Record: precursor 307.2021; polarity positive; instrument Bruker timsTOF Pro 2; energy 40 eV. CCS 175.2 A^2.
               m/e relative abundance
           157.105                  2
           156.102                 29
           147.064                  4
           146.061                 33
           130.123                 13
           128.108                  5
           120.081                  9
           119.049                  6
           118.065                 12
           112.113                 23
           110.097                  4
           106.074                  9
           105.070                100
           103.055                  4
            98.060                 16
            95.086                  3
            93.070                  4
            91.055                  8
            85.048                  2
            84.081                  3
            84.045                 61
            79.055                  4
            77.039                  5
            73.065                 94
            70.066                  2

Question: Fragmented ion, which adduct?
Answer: [M+H]+
Question: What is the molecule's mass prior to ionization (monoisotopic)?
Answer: 306.1943
Question: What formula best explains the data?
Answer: C17H26N2O3
Question: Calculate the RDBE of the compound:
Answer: 6
Question: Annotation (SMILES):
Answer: COCc1ccccc1CNC(=O)N1CC(C)OC(C)(C)C1
